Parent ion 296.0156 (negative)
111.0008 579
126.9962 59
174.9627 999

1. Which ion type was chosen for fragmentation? [M-H]-
2. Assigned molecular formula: C13H12ClNO3S
3. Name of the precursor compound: 4-chloro-N-(4-methoxyphenyl)benzene-1-sulfonamide
4. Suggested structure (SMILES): COc1ccc(NS(=O)(=O)c2ccc(Cl)cc2)cc1
5. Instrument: Bruker timsTOF Pro 2
6. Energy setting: 40 eV
7. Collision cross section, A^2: 165.3
